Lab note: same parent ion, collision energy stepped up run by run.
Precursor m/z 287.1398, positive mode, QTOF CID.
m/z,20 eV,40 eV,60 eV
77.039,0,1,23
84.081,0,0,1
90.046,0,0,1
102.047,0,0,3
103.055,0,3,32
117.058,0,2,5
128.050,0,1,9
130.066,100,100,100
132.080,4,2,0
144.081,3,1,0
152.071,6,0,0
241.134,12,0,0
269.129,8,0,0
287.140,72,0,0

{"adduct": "[M+H]+", "fragments": "241.134 C15H17N2O+, 130.066 C9H8N+, 77.039 C6H5+", "formula": "C16H18N2O3", "smiles": "O=C(O)C1CCCN(C(=O)Cn2ccc3ccccc32)C1"}
